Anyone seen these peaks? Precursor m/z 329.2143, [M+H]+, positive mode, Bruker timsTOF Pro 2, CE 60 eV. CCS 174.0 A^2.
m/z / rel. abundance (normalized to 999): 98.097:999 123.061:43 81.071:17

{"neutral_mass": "328.2063", "precursor_ion": "C19H26FN4+", "formula": "C19H25FN4", "smiles": "Cc1ccc(F)c(CN(Cc2cncnc2)C2CCCNCC2)c1"}
